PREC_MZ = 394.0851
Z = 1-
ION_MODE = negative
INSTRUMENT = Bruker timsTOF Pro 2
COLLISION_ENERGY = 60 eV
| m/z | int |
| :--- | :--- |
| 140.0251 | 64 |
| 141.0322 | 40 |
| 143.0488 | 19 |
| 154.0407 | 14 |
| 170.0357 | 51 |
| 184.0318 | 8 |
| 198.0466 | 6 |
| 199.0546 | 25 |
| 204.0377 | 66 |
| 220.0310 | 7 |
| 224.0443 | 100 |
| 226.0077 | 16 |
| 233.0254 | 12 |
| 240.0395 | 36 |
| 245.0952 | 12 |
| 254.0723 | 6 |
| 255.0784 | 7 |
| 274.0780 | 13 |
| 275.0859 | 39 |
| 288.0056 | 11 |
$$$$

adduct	[M-H]-
neutral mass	395.0915
formula	C18H16F3N3O2S
precursor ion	C18H15F3N3O2S-
groups	sulfone; benzene ring; pyrimidine; trifluoromethyl
smiles	CS(=O)(=O)c1ccc2ncnc(NC(Cc3ccccc3)C(F)(F)F)c2c1
